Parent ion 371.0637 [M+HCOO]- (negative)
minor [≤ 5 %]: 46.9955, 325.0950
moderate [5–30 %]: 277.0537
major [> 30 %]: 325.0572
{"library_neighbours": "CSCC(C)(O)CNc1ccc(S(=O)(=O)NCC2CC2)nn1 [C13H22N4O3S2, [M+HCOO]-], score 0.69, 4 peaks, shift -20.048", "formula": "C15H16ClFN2OS", "neutral_losses": "CH2O2 (formic acid from the adduct) to 325.0572", "groups": "amide; thioether; benzene ring; aryl fluoride; aryl chloride", "smiles": "CSCCC(C(=O)Nc1ccc(F)c(Cl)c1)n1cccc1", "instrument": "Orbitrap ID-X", "collision_energy": "NCE 20"}
